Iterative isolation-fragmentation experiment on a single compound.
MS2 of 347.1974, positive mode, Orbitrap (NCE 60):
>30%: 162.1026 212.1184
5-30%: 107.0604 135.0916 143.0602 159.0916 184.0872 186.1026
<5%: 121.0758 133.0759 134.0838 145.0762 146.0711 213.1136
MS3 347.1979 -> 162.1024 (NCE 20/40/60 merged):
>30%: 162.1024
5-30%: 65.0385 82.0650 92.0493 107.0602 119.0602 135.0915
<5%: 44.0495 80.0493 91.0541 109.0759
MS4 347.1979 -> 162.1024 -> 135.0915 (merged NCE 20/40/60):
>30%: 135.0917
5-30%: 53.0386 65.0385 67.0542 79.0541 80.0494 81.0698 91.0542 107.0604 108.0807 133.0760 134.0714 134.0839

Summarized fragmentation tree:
C20H23N6+ -(C11H11N3)-> C9H12N3+ -(CHN)-> C8H11N2+
Q: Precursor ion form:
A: [M+H]+
Q: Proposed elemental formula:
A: C20H22N6
Q: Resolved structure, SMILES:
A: Cc1nc2ccccc2nc1N1CCN(c2ncnc3c2CCC3)CC1
